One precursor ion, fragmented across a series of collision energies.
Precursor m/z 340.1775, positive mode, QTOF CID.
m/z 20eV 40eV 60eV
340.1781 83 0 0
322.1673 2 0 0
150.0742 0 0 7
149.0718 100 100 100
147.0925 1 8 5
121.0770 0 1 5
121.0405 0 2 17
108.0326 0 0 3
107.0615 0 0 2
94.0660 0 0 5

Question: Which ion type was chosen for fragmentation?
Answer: [M+H]+
Question: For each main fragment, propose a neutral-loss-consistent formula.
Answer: 149.0718 C8H9N2O+; 121.0405 C6H5N2O+
Question: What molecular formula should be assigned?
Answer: C18H21N5O2
Question: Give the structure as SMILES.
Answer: O=C(NC1CCCN(c2cccnc2)C1=O)c1cnn2c1CCCC2
Question: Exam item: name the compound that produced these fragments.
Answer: N-[2-oxo-1-(pyridin-3-yl)piperidin-3-yl]-4H,5H,6H,7H-pyrazolo[1,5-a]pyridine-3-carboxamide
